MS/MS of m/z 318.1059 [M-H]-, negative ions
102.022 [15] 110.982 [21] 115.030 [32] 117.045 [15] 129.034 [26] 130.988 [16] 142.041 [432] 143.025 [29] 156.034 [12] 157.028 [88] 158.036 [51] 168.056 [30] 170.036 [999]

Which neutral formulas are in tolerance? C16H15F2N3O2 (-0.2 ppm), C19H17N3S (-3.6 ppm), C11H24ClFNO4P (+5.1 ppm), C9H20F3N5S2 (+6.1 ppm); 52 CHNOPSFCl formulas within 10 ppm
Chemical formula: C16H15F2N3O2
The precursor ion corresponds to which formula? C16H14F2N3O2-
Canonical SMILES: N#Cc1ccc2c(c1)N(C(=O)C1CCC(F)(F)CC1)CC(=O)N2
MS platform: Bruker timsTOF Pro 2
Which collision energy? 60 eV
Collision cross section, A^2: 182.0
